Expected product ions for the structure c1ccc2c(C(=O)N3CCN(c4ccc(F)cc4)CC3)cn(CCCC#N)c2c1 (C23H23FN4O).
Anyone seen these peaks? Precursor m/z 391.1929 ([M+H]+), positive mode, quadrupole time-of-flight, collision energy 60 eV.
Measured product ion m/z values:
89.040 (4), 116.051 (27), 129.061 (9), 130.066 (11), 143.038 (22), 143.074 (6), 144.045 (68), 155.062 (3), 156.082 (5), 157.053 (4), 158.060 (5), 166.066 (2), 170.061 (3), 211.087 (100)
Collision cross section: 197.1
